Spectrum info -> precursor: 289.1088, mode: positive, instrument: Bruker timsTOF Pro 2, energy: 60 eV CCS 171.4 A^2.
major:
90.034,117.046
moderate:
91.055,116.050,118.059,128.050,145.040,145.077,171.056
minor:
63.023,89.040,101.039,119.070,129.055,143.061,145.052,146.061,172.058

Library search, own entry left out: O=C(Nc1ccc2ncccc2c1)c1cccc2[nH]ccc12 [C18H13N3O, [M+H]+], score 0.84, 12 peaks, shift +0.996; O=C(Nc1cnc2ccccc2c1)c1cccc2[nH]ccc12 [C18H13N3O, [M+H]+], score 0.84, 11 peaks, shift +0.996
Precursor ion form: [M+H]+
Give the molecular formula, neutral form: C17H12N4O
For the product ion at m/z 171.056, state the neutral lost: C7H6N2
What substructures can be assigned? amide, benzene ring, pyridine, imidazole
Annotated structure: O=C(Nc1cnc2ccccc2c1)c1ccc2[nH]cnc2c1
